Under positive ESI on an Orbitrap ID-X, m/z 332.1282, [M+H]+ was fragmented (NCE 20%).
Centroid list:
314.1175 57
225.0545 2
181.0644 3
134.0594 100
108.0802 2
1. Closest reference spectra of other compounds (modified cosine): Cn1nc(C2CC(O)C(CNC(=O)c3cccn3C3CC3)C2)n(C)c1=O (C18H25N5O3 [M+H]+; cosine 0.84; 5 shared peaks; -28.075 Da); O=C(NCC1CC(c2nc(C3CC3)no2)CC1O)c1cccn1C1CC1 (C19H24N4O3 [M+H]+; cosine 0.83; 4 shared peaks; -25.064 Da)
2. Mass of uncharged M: 331.1208
3. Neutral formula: C21H17NO3
4. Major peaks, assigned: 314.1175 C21H16NO2+, 134.0594 C8H8NO+
5. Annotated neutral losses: H2O (water) to 314.1175
6. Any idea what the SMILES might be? CN(C(=O)c1ccccc1-c1ccccc1C(=O)O)c1ccccc1
